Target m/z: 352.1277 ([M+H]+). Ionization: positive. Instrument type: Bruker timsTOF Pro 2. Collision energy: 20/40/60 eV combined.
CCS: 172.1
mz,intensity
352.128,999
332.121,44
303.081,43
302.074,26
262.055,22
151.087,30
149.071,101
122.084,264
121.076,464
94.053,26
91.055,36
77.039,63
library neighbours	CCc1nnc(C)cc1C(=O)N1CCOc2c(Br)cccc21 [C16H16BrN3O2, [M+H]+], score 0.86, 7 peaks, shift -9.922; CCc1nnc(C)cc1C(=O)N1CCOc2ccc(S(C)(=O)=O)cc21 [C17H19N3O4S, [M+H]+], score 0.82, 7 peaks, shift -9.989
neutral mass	351.1195
candidate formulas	C17H16F3N3O2 (+2.7 ppm), C15H27ClNO2PS (+4.4 ppm), C13H25Cl2F2NO3 (+7.0 ppm); 78 CHNOPSFCl formulas within 10 ppm
formula	C17H16F3N3O2
groups	amide, benzene ring, trifluoromethyl
name	4-(3-ethyl-6-methylpyridazine-4-carbonyl)-6-(trifluoromethyl)-3,4-dihydro-2H-1,4-benzoxazine
smiles	C1CN(C(=O)c2cc(C)nnc2CC)c2cc(C(F)(F)F)ccc2O1
